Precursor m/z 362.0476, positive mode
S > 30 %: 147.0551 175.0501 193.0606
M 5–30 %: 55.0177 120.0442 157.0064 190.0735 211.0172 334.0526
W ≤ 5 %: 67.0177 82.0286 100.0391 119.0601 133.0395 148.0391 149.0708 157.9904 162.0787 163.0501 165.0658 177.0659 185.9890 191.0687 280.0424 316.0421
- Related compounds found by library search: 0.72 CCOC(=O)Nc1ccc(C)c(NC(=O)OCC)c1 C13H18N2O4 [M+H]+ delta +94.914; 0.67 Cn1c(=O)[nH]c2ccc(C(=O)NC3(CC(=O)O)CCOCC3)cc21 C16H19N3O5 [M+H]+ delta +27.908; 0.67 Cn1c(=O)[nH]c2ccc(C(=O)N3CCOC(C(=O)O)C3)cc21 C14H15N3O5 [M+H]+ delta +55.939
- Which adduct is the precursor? [M+H]+
- Identify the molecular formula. C12H15N3O6S2
- Deduced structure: CS(=O)(=O)CCNS(=O)(=O)c1ccc(N2C(=O)CCC2=O)nc1
- Which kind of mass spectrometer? Orbitrap ID-X
- Collision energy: NCE 45
